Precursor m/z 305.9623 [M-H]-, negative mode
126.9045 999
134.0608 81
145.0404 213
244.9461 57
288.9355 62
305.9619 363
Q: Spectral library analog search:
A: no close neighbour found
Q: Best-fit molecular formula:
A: C9H10INO3
Q: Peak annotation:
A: 288.9355 C9H6IO3-, 244.9461 C8H6IO-, 134.0608 C8H8NO-, 126.9045 I-
Q: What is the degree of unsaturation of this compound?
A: 5
Q: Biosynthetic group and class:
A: Amino acids and Peptides; Small peptides; Aminoacids
Q: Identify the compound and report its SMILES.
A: NC(Cc1ccc(O)c(I)c1)C(=O)O
Q: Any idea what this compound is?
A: 3-Iodo-L-tyrosine
Q: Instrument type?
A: Orbitrap ID-X
Q: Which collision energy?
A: NCE 20%
